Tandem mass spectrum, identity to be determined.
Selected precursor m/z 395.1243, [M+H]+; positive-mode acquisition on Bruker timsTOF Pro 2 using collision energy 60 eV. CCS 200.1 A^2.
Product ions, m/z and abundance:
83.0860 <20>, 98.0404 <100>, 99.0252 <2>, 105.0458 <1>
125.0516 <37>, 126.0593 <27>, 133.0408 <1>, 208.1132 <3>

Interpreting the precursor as [M+H]+ gives M = 395.1243 - 1.0073, i.e. 394.1170 Da.
Mass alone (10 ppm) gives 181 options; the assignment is C19H20F2N2O3S, error +1.9 ppm, RDBE 10.
Assigned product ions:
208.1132 C12H15FNO+, loss of C7H6FNO2S
83.0860 C6H11+, loss of C13H10F2N2O3S
Fragments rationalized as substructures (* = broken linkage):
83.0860 *C1CCCCC1
We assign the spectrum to N-[2-fluoro-5-(3-fluorobenzenesulfonamido)phenyl]cyclohexanecarboxamide, formula C19H20F2N2O3S, SMILES O=C(Nc1cc(NS(=O)(=O)c2cccc(F)c2)ccc1F)C1CCCCC1.
